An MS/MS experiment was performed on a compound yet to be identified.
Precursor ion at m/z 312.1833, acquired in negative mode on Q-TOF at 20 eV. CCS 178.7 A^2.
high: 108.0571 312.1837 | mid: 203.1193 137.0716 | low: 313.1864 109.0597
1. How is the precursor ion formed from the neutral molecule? [M-H]-
2. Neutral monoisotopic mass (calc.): 313.1903
3. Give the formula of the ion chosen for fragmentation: C17H22N5O-
4. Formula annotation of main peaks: 203.1193 C12H15N2O-, 137.0716 C7H9N2O-, 108.0571 C5H6N3-
5. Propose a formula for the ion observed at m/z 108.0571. C5H6N3-
6. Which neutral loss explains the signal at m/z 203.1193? C5H7N3
7. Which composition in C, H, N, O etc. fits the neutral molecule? C17H23N5O
8. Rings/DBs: 9
9. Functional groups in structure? amide, pyrrolidine
10. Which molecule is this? 4-cyclopropyl-1-{[(2S)-1-(3,5-dimethyl-1H-pyrrole-2-carbonyl)pyrrolidin-2-yl]methyl}-1H-1,2,3-triazole
11. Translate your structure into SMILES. Cc1cc(C)c(C(=O)N2CCCC2Cn2cc(C3CC3)nn2)[nH]1
